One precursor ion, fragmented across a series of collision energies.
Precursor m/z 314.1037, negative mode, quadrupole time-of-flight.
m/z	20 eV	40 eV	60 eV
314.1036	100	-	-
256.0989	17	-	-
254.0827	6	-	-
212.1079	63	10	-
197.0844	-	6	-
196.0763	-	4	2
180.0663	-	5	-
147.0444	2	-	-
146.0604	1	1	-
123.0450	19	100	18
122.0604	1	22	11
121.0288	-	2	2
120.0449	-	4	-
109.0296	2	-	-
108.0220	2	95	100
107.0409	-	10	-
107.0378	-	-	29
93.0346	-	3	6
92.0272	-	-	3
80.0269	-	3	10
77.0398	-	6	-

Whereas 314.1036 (C17H16NO5-) is the most intense fragment under gentle conditions, 108.0220 (C6H4O2-) prevails under harsh ones.
ADDUCT: [M-H]-
FRAGMENTS: 256.0989 C15H14NO3-; 212.1079 C14H14NO-; 123.0450 C7H7O2-; 122.0604 C7H8NO-; 108.0220 C6H4O2-
FORMULA: C17H17NO5
SMILES: COc1cccc(OCC(=O)NCc2cccc(C(=O)O)c2)c1
